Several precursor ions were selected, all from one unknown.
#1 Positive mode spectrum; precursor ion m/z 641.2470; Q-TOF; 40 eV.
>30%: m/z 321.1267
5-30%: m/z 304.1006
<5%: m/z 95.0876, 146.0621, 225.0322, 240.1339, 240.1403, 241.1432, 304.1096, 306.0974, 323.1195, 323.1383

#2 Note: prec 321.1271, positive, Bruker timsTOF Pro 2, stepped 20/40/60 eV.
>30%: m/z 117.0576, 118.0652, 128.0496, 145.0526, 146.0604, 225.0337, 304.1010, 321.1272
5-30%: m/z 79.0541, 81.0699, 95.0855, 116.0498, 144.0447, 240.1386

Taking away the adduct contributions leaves 320.1199 from 641.2470 as [2M+H]+; 320.1198 from 321.1271 as [M+H]+.
Elemental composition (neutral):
C16H20N2O3S
Fragment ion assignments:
from the [2M+H]+ precursor, 321.1267 C16H21N2O3S+, 304.1006 C16H18NO3S+, 225.0322 C9H9N2O3S+
Which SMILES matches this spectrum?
S(N)(=O)(=O)c1ccc2c(c1)N(C(=O)CC1=CCCCC1)CC2
